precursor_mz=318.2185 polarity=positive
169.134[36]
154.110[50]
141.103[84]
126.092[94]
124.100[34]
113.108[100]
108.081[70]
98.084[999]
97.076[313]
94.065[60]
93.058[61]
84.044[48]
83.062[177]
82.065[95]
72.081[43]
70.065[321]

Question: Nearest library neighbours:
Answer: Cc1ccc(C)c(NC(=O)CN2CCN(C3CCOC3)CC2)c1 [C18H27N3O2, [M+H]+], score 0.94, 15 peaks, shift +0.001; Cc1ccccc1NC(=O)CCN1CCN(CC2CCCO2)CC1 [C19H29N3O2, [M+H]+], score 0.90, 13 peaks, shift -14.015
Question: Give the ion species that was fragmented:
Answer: [M+H]+
Question: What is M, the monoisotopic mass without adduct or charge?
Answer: 317.2103
Question: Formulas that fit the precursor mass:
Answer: C18H27N3O2 (+2.8 ppm), C13H27F4N3O (+6.9 ppm), C13H25F2N7 (-8.6 ppm); 13 CHNOPSFCl formulas within 10 ppm
Question: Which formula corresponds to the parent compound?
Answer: C18H27N3O2
Question: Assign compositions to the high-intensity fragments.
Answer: 141.103 C7H13N2O+; 126.092 C7H12NO+; 113.108 C6H13N2+; 98.084 C5H10N2+; 97.076 C5H9N2+; 83.062 C4H7N2+; 82.065 C5H8N+; 70.065 C4H8N+
Question: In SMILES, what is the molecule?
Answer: CCc1cccc(NC(=O)CN2CCN(C3CCOC3)CC2)c1
Question: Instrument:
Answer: Bruker timsTOF Pro 2
Question: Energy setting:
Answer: 60 eV
Question: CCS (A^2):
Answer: 182.0
